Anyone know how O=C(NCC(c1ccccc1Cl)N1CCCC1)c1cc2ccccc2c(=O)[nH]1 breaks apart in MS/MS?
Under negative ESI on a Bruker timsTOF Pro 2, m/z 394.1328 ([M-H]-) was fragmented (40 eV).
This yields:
- m/z=115.042, I=6
- m/z=143.037, I=10
- m/z=144.045, I=100
- m/z=200.059, I=13
